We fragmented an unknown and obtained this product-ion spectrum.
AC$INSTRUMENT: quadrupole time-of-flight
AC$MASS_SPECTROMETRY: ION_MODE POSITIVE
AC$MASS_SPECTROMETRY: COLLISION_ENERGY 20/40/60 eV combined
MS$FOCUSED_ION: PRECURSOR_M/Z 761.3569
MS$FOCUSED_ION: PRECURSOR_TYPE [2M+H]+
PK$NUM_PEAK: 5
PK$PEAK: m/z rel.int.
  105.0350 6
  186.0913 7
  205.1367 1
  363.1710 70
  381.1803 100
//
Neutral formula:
C22H24N2O4
Structure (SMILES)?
O=C(CCc1ccc(C(=O)O)cc1)NC1CCN(C(=O)c2ccccc2)CC1
